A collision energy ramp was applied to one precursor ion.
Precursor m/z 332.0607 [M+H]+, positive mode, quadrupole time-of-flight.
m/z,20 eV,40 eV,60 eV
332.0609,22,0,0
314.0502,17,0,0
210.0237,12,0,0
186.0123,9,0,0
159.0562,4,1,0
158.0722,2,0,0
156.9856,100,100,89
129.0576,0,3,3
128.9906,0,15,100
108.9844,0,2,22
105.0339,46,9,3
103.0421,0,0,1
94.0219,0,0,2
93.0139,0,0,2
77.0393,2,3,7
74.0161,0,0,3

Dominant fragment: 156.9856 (C7H3ClFO+) at low energy, 128.9906 (C6H3ClF+) at high energy.
{"fragments": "314.0502 C16H10ClFN3O+; 210.0237 C9H6ClFN3+; 156.9856 C7H3ClFO+; 128.9906 C6H3ClF+; 108.9844 C6H2Cl+; 105.0339 C7H5O+", "formula": "C16H11ClFN3O2", "smiles": "O=C(NCc1noc(-c2ccccc2)n1)c1cc(Cl)ccc1F"}
